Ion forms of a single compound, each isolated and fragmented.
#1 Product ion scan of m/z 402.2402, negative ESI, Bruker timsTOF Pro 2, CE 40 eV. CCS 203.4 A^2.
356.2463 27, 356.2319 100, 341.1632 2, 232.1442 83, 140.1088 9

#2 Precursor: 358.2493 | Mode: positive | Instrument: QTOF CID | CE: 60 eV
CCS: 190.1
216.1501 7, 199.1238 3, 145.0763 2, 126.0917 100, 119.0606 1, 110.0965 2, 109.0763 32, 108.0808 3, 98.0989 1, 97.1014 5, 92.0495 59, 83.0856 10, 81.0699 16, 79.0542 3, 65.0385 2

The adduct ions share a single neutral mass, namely 357.2420 from 402.2402 as [M+HCOO]-; 357.2420 from 358.2493 as [M+H]+.
So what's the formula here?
C21H31N3O2
Product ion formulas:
from the [M+H]+ precursor, 126.0917 C7H12NO+; 109.0763 C6H9N2+; 92.0495 C6H6N+; 83.0856 C6H11+; 81.0699 C6H9+
Structure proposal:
O=C(CC1CCCCC1)NC1CCC(C(=O)NCc2ccccn2)CC1
